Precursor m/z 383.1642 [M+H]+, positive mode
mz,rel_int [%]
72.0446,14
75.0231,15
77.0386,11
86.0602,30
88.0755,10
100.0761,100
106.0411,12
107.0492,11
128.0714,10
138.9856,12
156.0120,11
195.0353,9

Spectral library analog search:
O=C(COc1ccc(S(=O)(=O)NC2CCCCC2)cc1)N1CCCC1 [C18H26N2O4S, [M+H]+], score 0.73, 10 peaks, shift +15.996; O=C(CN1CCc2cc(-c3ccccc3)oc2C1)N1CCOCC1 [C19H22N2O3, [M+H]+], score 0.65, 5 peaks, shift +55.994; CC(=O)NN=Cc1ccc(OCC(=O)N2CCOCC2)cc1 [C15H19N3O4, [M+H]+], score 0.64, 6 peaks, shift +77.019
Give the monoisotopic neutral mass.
382.1562
From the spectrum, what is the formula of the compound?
C18H26N2O5S
Fragmentation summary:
138.9856 C6H3O2S+; 107.0492 C7H7O+; 106.0411 C7H6O+; 100.0761 C5H10NO+; 86.0602 C4H8NO+; 77.0386 C6H5+; 75.0231 C6H3+; 72.0446 C3H6NO+
Functional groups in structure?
amide; sulfonamide; benzene ring; morpholine
Suggested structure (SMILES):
C1CN(C(=O)COc2ccc(S(=O)(=O)NC3CCCCC3)cc2)CCO1
Q: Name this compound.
N-cyclohexyl-4-[2-(morpholin-4-yl)-2-oxoethoxy]benzene-1-sulfonamide
Which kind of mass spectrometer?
Bruker timsTOF Pro 2
Collision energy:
60 eV
CCS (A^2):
205.9
